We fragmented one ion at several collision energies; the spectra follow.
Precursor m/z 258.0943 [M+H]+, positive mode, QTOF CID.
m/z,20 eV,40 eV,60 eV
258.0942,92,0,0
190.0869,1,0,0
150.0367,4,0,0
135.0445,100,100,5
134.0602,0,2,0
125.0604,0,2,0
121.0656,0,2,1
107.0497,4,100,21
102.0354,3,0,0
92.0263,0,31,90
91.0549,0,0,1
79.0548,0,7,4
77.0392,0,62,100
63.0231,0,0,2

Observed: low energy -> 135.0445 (C8H7O2+) base peak; high energy -> 77.0392 (C3H6FO+) base peak.
1. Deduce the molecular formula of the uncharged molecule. C12H13F2NO3
2. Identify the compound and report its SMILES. COc1cccc(C(=O)N2CC(OC(F)F)C2)c1
